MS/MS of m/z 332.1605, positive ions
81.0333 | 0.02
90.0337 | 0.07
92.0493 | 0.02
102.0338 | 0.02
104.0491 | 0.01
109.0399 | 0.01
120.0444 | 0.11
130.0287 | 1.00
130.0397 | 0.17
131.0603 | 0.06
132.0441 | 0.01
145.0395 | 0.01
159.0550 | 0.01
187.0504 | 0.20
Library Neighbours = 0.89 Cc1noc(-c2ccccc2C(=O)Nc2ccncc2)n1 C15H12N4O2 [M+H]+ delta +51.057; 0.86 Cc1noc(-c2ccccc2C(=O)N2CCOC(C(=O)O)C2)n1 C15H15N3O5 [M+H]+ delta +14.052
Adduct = [M+H]+
Formula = C17H21N3O4
Groups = amide, alcohol, methoxy, benzene ring, piperidine
Smiles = COCC1(O)CCN(C(=O)c2ccccc2-c2nc(C)no2)CC1
Instrument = Orbitrap ID-X
Collision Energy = NCE 60%
